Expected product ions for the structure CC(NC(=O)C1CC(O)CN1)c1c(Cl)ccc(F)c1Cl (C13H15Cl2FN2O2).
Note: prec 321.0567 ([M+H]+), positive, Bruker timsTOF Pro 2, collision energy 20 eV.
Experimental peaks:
{68.050  3 C4H6N+, 86.061  94 C4H8NO+, 190.983  10 C8H6Cl2F+, 208.009  29 C8H9Cl2FN+, 321.057  100 C13H16Cl2FN2O2+}
